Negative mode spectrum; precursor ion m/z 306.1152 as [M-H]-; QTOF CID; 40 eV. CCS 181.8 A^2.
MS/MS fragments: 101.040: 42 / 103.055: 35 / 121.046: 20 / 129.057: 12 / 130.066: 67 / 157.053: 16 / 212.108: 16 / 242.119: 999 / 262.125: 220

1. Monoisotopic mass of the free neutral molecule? 307.1220
2. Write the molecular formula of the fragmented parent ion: C16H17FNO4-
3. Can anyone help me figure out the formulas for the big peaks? 262.125 C15H17FNO2-; 242.119 C15H16NO2-; 130.066 C9H8N-; 103.055 C8H7-; 101.040 C8H5-
4. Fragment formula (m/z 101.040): C8H5-
5. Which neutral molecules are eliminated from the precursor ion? CO2 (carbon dioxide) to 262.125
6. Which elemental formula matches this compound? C16H18FNO4
7. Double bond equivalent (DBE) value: 8
8. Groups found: carboxylic acid, amide, benzene ring, aryl fluoride
9. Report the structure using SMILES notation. c1(F)cc2c(cc1C(=O)O)CN(C(=O)C1CCOCC1)CC2
10. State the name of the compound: 6-fluoro-2-(oxane-4-carbonyl)-1,2,3,4-tetrahydroisoquinoline-7-carboxylic acid
